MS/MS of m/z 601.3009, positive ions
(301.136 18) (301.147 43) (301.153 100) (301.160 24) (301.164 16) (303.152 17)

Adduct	[2M+H]+
Formula	C17H20N2O3
Fragments	301.153 C17H21N2O3+
Instrument	Bruker timsTOF Pro 2
Collision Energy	20 eV
Ccs	235.1
